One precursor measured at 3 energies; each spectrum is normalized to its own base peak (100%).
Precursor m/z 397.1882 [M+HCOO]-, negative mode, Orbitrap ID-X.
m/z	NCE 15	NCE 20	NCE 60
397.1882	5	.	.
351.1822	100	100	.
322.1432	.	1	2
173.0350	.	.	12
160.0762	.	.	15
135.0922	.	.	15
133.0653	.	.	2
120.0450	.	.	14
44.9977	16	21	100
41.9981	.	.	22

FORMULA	C20H24N4O2
SMILES	Cn1nc2c(c1CNC(=O)c1cccc(C(=O)NC3CC3)c1)CCCC2
